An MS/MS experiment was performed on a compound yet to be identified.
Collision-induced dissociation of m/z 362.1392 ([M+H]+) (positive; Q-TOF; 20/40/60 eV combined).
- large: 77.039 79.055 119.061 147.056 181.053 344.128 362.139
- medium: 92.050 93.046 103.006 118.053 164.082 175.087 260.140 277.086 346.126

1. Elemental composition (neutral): C17H20ClN5O2
2. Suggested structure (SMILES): O=C(NC1CC(Cn2cc(Cl)cn2)CC1O)c1cnc(C2CC2)nc1
